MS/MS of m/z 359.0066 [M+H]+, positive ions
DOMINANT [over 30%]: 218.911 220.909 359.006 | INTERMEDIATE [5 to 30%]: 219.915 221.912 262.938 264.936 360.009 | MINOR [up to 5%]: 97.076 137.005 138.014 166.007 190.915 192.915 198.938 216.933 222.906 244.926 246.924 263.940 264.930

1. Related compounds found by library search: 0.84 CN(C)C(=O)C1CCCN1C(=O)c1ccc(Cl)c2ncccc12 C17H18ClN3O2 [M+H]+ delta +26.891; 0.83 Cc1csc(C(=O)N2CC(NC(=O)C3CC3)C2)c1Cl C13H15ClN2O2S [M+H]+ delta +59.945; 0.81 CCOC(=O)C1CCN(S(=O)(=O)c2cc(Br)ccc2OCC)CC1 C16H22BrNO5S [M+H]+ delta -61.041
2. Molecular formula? C13H15BrN2O3S
3. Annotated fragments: 262.938 C8H8BrO3S+; 218.911 C6H4BrO2S+; 138.014 C7H6OS+; 97.076 C5H9N2+
4. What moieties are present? benzene ring; pyrazole; aryl bromide
5. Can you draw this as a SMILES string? c1(C)cc(C)nn1S(=O)(=O)c1cc(Br)ccc1OCC
6. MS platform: Bruker timsTOF Pro 2
7. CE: 20 eV
8. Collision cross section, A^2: 165.3
